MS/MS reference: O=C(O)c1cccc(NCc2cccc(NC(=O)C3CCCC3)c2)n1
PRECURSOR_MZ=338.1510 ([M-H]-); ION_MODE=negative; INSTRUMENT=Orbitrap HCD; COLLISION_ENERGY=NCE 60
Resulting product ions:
```text
294.162;8
233.106;15
201.116;100
198.104;40
196.088;5
188.108;7
169.077;3
132.045;66
119.061;7
118.030;3
112.077;12
105.058;13
93.045;37
92.050;23
91.042;5
41.998;3
```
